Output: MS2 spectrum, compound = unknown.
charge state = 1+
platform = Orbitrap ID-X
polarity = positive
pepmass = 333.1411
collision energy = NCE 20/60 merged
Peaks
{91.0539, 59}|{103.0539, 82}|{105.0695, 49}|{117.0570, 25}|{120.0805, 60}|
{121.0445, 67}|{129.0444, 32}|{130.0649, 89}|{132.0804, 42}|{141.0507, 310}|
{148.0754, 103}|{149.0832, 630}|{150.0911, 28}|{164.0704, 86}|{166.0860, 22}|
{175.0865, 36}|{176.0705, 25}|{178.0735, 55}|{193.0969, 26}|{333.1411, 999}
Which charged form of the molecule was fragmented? [M+H]+. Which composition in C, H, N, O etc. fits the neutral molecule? C18H18F2N2O2. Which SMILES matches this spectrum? O=C(NCCc1cccc(F)c1F)c1cc(=O)[nH]c2c1CCCC2.
